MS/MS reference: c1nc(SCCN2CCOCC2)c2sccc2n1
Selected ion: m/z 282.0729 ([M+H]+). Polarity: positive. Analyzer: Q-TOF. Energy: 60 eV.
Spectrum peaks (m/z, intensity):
64.019 <4> 70.065 <16> 84.081 <6> 86.097 <3> 107.991 <15> 110.006 <3> 114.092 <26> 135.002 <100> 136.997 <6> 137.017 <6> 141.978 <8> 168.988 <3> 195.005 <9>
